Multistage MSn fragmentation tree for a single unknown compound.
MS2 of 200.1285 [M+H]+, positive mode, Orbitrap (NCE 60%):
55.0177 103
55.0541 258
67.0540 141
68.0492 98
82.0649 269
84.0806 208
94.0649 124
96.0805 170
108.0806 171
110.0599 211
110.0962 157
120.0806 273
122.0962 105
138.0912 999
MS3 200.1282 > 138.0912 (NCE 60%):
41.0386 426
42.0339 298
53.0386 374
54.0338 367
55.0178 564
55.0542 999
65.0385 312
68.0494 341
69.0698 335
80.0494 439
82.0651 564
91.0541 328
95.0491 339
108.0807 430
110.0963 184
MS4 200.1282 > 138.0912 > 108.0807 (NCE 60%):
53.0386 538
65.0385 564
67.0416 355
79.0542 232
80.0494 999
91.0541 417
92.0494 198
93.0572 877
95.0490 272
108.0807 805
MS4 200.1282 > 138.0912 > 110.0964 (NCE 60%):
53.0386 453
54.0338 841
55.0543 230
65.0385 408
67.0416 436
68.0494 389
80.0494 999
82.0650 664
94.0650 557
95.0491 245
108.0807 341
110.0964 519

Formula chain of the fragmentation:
C10H18NO3+ -(C2H6O2)-> C8H12NO+ -(CH2O)-> C7H10N+
C10H18NO3+ -(C2H6O2)-> C8H12NO+ -(CO)-> C7H12N+
Q: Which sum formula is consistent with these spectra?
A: C10H17NO3
Q: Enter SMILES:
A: C(OC)C1(CO)C(=O)C2CCN1CC2
